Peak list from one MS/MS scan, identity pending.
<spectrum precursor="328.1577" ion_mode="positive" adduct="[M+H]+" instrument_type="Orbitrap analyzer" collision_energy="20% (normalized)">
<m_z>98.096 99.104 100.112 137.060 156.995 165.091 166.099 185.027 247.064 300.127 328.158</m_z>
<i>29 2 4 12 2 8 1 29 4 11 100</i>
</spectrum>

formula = C16H25NO4S
smiles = CCOc1ccc(OCC)c(S(=O)(=O)N2CCCCCC2)c1
